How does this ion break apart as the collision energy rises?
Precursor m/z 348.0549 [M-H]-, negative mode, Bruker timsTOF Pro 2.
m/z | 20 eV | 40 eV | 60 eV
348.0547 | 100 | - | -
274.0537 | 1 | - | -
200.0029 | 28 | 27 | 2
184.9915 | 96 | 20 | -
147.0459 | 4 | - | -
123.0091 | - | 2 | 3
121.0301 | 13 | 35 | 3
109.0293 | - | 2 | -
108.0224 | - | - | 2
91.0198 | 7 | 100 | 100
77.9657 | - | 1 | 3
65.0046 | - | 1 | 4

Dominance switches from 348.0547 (C16H14NO6S-) to 91.0198 (C6H3O-) across the collision energy range.
1. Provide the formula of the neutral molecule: C16H15NO6S
2. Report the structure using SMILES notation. O=C(O)C(Cc1ccccc1)NS(=O)(=O)c1cccc2c1OCO2
3. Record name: (2R)-2-(1,3-dioxaindane-4-sulfonamido)-3-phenylpropanoic acid
